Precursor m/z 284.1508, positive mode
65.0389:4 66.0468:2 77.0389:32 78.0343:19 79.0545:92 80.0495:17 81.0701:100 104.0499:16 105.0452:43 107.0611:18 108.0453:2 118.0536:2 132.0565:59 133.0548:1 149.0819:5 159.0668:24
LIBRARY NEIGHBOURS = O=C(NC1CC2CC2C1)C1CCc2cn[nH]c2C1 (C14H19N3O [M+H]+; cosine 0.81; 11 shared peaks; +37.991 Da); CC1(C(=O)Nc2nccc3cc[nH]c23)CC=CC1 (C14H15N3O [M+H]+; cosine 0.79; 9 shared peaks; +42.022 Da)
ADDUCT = [M+H]+
FORMULA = C15H17N5O
SMILES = O=C(NCc1cccnc1-n1cncn1)C1CC=CCC1
INSTRUMENT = Bruker timsTOF Pro 2
COLLISION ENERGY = 60 eV
CCS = 164.7
